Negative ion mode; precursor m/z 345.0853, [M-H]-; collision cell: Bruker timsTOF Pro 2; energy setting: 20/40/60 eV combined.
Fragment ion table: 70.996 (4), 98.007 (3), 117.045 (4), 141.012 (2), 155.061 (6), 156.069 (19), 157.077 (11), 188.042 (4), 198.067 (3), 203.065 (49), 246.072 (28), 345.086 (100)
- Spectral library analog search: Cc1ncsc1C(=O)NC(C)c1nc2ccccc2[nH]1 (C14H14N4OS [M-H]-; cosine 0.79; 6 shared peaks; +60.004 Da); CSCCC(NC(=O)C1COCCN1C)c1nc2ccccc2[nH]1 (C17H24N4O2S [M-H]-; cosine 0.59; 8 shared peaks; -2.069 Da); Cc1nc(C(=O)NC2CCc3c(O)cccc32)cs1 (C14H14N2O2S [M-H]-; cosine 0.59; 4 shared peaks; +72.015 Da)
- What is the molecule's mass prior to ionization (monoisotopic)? 346.0922
- Neutral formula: C16H18N4OS2
- Detected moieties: amide; thioether; benzene ring; imidazole; thiazole
- Connectivity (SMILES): [nH]1c(C(CCSC)NC(=O)c2scnc2C)nc2ccccc12
